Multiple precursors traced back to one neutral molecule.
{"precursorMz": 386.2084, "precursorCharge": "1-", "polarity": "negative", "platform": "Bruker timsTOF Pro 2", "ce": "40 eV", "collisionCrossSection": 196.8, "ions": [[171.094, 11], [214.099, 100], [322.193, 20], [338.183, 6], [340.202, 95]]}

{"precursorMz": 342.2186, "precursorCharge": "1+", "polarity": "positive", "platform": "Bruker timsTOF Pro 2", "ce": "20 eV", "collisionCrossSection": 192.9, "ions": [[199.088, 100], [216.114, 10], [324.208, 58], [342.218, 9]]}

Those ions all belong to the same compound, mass 341.2102 from 386.2084 as [M+HCOO]-; 341.2113 from 342.2186 as [M+H]+.
Assigned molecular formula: C20H27N3O2
Fragment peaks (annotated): from the [M+H]+ precursor, 324.208 C20H26N3O+, 216.114 C12H14N3O+, 199.088 C12H11N2O+
What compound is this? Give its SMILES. C(CNC(=O)c1ccc(C)c(-c2cnn(C)c2)c1)C1CCCCC1O
